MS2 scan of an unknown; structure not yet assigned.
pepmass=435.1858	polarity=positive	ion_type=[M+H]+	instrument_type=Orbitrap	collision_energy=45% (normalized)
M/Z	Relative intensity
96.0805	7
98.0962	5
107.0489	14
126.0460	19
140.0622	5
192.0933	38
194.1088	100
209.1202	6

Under [M+H]+, neutral M equals 435.1858 - 1.0073 = 434.1785 Da.
Accurate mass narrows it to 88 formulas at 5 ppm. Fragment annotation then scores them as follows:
C13H23FN10O6 -0.2 ppm, 100%
C21H27FN4O3S -0.6 ppm, 100%
C19H21F3N8O -1.2 ppm, 100%
C14H27N8O6P -1.4 ppm, 100%
C18H25F3N4O5 +1.9 ppm, 100%
NOTE: C21H27FN4O3S and C13H23FN10O6 tie on coverage -> reporting C21H27FN4O3S (-0.6 ppm, RDBE 10)
Which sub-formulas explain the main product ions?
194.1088 C10H13FN3+, loss of C11H15NO3S
192.0933 C10H11FN3+, loss of C11H17NO3S
140.0622 C6H7FN3+, loss of C15H21NO3S
126.0460 C5H5FN3+, loss of C16H23NO3S
107.0489 C7H7O+, loss of C14H21FN4O2S
98.0962 C6H12N+, loss of C15H16FN3O3S
96.0805 C6H10N+, loss of C15H18FN3O3S
Cleavage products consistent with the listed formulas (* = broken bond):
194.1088 *CC1CCN(c2ncc(F)cn2)CC1
192.0933 *CC1CCN(c2ncc(F)cn2)CC1
98.0962 *CC1CCN(*)CC1
96.0805 *CC1CCN(*)CC1
The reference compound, CC(C)S(=O)(=O)c1ccc(CC(=O)NCC2CCN(c3ncc(F)cn3)CC2)cc1, has the formula C21H27FN4O3S.
